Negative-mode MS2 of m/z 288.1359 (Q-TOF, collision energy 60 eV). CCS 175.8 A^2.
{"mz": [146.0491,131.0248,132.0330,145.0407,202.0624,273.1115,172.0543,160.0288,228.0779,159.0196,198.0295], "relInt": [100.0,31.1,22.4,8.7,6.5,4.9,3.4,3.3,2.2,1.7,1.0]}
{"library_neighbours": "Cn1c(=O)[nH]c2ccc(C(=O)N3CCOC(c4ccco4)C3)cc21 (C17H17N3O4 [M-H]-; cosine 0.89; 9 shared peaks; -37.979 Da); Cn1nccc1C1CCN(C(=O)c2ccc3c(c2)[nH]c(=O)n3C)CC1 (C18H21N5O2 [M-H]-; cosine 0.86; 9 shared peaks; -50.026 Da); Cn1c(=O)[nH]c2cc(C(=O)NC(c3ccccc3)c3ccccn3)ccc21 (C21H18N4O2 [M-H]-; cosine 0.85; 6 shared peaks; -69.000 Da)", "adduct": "[M-H]-", "formula": "C15H19N3O3", "name": "5-[(2R,6S)-2,6-dimethylmorpholine-4-carbonyl]-1-methyl-2,3-dihydro-1H-1,3-benzodiazol-2-one", "smiles": "CC1CN(C(=O)c2ccc3c(c2)[nH]c(=O)n3C)CC(C)O1"}
